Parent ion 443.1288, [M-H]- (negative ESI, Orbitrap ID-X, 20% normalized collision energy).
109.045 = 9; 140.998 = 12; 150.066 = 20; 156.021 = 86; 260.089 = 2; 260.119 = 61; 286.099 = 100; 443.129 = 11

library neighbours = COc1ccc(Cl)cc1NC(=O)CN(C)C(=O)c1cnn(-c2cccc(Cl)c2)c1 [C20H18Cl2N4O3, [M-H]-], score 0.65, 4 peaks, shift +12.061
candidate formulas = C22H22ClFN4O3 (-0.8 ppm), C14H28F4N2O5S2 (-3.4 ppm), C20H22Cl2N8 (+3.7 ppm), C18H23F3N6S2 (-3.8 ppm); 139 CHNOPSFCl formulas within 5 ppm
formula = C22H22ClFN4O3
smiles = COc1ccc(Cl)cc1NC(=O)N1CCCC(c2nnc(Cc3ccc(F)cc3)o2)C1
